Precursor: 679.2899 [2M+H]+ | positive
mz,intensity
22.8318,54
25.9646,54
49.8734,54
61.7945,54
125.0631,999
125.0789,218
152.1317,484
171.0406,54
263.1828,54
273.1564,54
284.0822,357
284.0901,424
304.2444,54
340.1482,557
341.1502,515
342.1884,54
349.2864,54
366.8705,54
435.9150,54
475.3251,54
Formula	C16H22FN3O2S
Groups	aniline nitrogen; sulfonamide; benzene ring; pyrazole; aryl fluoride
Name	N-(2-fluorophenyl)-N,3,5-trimethyl-1-(2-methylpropyl)-1H-pyrazole-4-sulfonamide
Smiles	Cc1nn(CC(C)C)c(C)c1S(=O)(=O)N(C)c1ccccc1F
Instrument	Bruker timsTOF Pro 2
Collision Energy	60 eV
Ccs	244.7
